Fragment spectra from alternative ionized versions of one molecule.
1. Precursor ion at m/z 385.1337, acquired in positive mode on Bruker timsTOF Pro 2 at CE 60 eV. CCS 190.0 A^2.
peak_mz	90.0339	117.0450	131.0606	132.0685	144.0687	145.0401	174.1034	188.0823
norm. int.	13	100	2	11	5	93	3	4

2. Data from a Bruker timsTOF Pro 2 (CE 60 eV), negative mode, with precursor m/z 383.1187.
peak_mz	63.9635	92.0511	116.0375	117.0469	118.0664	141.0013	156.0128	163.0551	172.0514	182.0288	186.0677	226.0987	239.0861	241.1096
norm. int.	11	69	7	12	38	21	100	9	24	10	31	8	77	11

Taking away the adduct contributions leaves 384.1264 from 385.1337 as [M+H]+; 384.1260 from 383.1187 as [M-H]-.
Q: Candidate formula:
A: C19H20N4O3S
Q: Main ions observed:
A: from the [M-H]- precursor, 239.0861 C11H15N2O2S-; 186.0677 C10H8N3O-; 172.0514 C9H6N3O-; 156.0128 C6H6NO2S-; 92.0511 C6H6N-
Q: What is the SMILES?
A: O=C(c1ccc2[nH]cnc2c1)N1CCC(NS(=O)(=O)c2ccccc2)CC1
